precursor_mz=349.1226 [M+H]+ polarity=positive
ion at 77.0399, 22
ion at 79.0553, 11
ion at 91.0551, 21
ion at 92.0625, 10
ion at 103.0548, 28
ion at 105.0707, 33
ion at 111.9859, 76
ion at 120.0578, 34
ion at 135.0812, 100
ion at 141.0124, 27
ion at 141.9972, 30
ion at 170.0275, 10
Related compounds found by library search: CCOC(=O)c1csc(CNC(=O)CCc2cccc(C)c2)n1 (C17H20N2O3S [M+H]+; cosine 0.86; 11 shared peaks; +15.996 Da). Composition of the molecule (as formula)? C17H20N2O4S. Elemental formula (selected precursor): C17H21N2O4S+. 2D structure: CCOC(=O)c1csc(CNC(=O)Cc2ccc(C)c(OC)c2)n1. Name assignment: ethyl 2-{[2-(3-methoxy-4-methylphenyl)acetamido]methyl}-1,3-thiazole-4-carboxylate. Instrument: Bruker timsTOF Pro 2. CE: 60 eV. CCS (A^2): 188.0.
